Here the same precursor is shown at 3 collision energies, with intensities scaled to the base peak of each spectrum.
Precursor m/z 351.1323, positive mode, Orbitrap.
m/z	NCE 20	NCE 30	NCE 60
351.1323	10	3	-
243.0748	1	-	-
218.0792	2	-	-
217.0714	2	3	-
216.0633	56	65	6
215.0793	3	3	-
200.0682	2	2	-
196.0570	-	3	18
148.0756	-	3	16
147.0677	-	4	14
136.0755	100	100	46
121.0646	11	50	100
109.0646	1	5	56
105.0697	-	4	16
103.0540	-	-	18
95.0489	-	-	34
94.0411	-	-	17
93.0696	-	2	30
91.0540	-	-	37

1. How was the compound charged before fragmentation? [M+H]+
2. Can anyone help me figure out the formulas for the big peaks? 216.0633 C10H9F3NO+, 196.0570 C10H8F2NO+, 148.0756 C9H10NO+, 147.0677 C9H9NO+, 136.0755 C8H10NO+, 109.0646 C7H9O+, 105.0697 C8H9+, 103.0540 C8H7+
3. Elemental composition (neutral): C18H17F3N2O2
4. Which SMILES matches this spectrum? COc1cccc(C=NN(C(=O)C(F)(F)F)c2ccc(C)cc2C)c1
